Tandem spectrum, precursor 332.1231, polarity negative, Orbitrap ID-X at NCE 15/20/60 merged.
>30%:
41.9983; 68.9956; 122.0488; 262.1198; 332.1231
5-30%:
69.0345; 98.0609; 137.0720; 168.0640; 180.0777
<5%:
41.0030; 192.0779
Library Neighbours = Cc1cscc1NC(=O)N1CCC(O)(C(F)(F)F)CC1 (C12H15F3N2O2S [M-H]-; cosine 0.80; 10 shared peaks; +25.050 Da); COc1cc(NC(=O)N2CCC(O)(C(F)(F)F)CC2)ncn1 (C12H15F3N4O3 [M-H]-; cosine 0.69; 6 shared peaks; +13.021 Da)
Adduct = [M-H]-
Formula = C14H18F3N3O3
Fragments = 262.1198 C13H16N3O3-; 122.0488 C6H6N2O-; 68.9956 CF3-
Diagnostic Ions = 41.9983 = cyanate
Groups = alcohol; methoxy; urea; pyridine; piperidine; trifluoromethyl
Smiles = COc1ncc(C)cc1NC(=O)N1CCC(O)(C(F)(F)F)CC1
